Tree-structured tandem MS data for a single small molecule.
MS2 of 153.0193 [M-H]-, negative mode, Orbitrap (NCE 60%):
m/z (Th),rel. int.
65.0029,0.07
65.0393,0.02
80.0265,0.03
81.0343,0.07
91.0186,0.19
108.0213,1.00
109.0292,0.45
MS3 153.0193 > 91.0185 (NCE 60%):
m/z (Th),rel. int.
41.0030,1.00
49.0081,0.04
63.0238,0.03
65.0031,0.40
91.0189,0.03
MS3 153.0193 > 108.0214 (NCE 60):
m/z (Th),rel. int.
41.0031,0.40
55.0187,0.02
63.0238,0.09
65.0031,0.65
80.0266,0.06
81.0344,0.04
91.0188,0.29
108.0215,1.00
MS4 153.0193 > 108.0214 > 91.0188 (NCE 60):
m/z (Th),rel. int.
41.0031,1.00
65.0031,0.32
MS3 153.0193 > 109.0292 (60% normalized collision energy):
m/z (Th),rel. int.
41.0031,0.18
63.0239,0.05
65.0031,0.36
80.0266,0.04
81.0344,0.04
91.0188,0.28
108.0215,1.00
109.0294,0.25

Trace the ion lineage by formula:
C7H5O4- -(CH2O3)-> C6H3O-
C7H5O4- -(CHO2)-> C6H4O2- -(HO)-> C6H3O-
C7H5O4- -(CO2)-> C6H5O2-
Formula: C7H6O4
Class: Benzoic acids and derivatives
Smiles: O=C(O)c1cccc(O)c1O
Name: 2,3-Dihydroxybenzoic acid
